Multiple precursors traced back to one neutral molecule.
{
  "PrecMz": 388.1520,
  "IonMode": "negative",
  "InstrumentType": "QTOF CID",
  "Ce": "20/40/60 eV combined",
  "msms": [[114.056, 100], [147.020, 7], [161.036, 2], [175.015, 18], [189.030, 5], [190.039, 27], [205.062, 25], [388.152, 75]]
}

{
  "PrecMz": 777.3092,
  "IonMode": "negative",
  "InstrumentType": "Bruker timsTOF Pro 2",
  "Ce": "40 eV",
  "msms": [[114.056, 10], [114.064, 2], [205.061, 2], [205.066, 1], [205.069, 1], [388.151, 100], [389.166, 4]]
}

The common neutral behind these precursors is 389.1593 from 388.1520 as [M-H]-; 389.1582 from 777.3092 as [2M-H]-.
Q: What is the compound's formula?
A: C19H23N3O6
Q: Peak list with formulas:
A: from the [M-H]- precursor, 205.062 C10H9N2O3-, 189.030 C9H5N2O3-, 114.056 C5H8NO2-
Q: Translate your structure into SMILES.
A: COc1cc2ncn(CCCC(=O)N3CCCC3C(=O)O)c(=O)c2cc1OC
